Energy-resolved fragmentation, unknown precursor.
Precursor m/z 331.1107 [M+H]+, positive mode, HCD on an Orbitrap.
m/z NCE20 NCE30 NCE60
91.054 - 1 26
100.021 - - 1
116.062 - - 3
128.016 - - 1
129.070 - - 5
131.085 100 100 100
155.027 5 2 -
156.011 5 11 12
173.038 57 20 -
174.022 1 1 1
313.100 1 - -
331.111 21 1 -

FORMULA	C17H18N2O3S
SMILES	Cc1nc(CNC(=O)C2CCCc3ccccc32)sc1C(=O)O
